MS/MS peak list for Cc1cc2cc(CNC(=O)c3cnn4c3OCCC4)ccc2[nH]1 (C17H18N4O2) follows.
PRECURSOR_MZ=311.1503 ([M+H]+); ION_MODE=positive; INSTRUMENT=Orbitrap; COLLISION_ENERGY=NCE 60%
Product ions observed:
123.019:50 143.073:38 144.081:999 151.050:65 223.025:20 224.028:36
